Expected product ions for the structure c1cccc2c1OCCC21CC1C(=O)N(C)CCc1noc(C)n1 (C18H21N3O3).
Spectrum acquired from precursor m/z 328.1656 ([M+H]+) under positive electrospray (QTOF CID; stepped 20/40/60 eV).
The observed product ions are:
{"mz": [187.076, 142.098, 115.055, 141.070, 144.058, 159.081, 328.166, 169.066, 131.086, 91.055, 100.088, 131.050, 83.061, 129.071, 168.058, 143.050, 99.056, 125.071, 117.070, 151.055],
 "abundance": [100, 61, 30, 29, 27, 26, 22, 18, 15, 10, 9, 9, 5, 4, 4, 3, 3, 3, 3, 3]}
Ion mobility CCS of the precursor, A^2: 167.0
